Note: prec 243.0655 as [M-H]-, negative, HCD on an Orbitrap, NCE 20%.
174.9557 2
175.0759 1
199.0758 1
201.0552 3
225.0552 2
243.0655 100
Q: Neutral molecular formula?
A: C14H12O4
Q: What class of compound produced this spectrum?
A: Stilbenes
Q: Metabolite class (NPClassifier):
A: Shikimates and Phenylpropanoids; Stilbenoids; Monomeric stilbenes
Q: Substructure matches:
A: phenol, benzene ring
Q: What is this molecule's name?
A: piceatannol
Q: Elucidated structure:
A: Oc1cc(O)cc(C=Cc2ccc(O)c(O)c2)c1
